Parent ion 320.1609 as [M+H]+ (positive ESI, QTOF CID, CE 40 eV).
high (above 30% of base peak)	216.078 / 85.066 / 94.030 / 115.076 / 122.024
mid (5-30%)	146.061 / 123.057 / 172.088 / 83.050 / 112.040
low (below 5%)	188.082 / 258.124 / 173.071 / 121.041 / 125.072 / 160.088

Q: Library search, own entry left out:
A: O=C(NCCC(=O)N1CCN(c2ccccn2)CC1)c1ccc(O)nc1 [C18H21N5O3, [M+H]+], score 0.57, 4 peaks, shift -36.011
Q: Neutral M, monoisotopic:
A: 319.1532
Q: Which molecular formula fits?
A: C16H21N3O4
Q: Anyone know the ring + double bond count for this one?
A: 8
Q: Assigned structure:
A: COC1(c2noc(-c3ncccc3OC(C)C)n2)CCOCC1
